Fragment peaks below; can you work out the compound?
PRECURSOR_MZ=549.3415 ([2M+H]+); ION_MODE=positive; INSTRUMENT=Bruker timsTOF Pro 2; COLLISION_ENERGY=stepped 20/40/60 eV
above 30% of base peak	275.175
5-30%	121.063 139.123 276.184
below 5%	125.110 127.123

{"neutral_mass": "274.1681", "fragments": "275.175 C16H23N2O2+; 139.123 C8H15N2+; 127.123 C7H15N2+; 121.063 C8H9O+", "formula": "C16H22N2O2", "groups": "amide; tertiary amine; benzene ring; piperazine; pyrrolidine", "smiles": "Cc1cccc(OCC(=O)N2CCN3CCCC3C2)c1"}
